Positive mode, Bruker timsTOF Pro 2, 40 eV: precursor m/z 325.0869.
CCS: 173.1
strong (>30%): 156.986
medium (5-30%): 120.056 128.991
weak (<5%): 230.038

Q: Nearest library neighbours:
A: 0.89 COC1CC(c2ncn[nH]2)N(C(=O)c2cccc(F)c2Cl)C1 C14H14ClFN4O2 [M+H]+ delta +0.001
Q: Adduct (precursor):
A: [M+H]+
Q: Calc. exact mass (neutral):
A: 324.0789
Q: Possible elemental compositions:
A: C14H14ClFN4O2 (+2.1 ppm), C13H19Cl2FN2O2 (-3.5 ppm), C13H17N4O2PS (-4.2 ppm), C12H18F2N2O2S2 (+5.7 ppm); 85 CHNOPSFCl formulas within 10 ppm
Q: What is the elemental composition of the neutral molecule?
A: C14H14ClFN4O2
Q: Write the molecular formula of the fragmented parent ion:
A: C14H15ClFN4O2+
Q: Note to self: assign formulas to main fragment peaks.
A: 156.986 C7H3ClFO+; 128.991 C6H3ClF+
Q: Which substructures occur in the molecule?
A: amide; methoxy; benzene ring; pyrrolidine; aryl fluoride; aryl chloride
Q: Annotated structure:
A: COC1CC(c2ncn[nH]2)N(C(=O)c2cc(F)cc(Cl)c2)C1
